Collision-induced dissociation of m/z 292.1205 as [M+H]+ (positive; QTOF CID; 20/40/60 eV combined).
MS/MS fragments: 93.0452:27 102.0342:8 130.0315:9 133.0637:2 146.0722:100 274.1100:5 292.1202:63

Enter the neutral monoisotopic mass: 291.1120. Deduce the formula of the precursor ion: C16H14N5O+. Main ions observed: 274.1100 C16H12N5+; 146.0722 C8H8N3+; 102.0342 C7H4N+. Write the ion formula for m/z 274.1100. C16H12N5+. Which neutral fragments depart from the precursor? H2O (water) to 274.1100. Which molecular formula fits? C16H13N5O. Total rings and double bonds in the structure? 13. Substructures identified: amide; nitrile; benzene ring; pyridine. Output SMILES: N#Cc1cccc(C(=O)NCCc2nnc3ccccn23)c1. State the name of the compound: 3-cyano-N-(2-{[1,2,4]triazolo[4,3-a]pyridin-3-yl}ethyl)benzamide.
